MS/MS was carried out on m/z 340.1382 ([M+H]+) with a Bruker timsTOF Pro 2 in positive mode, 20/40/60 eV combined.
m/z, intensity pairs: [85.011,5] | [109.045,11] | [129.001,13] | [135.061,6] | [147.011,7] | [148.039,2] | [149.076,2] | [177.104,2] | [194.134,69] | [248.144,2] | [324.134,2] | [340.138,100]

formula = C17H22FNO3S
smiles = O=C(C1CCS(=O)(=O)C1)N1CCC(Cc2cccc(F)c2)CC1
name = 3-{4-[(3-fluorophenyl)methyl]piperidine-1-carbonyl}-1lambda6-thiolane-1,1-dione
